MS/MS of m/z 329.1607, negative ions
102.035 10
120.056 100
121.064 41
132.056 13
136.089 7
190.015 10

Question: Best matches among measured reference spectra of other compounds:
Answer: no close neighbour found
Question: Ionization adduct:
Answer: [M-H]-
Question: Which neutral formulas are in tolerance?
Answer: C10H27FN6OS2 (+2.4 ppm), C15H21F3N4O (+3.7 ppm), C14H29ClF2N2S (-8.6 ppm); 41 CHNOPSFCl formulas within 10 ppm
Question: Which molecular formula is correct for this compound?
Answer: C15H21F3N4O
Question: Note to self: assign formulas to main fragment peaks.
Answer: 132.056 C7H6N3-, 121.064 C8H9O-, 120.056 C6H6N3-
Question: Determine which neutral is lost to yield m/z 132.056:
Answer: C8H14F3NO
Question: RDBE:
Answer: 6
Question: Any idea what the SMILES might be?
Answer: Cn1nnc2c1C(C(=O)NCC1(C(F)(F)F)CCCC1)CCC2
Question: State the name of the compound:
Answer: 1-methyl-N-{[1-(trifluoromethyl)cyclopentyl]methyl}-4,5,6,7-tetrahydro-1H-1,2,3-benzotriazole-7-carboxamide
Question: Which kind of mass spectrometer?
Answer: Bruker timsTOF Pro 2
Question: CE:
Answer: 60 eV
Question: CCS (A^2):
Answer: 171.1
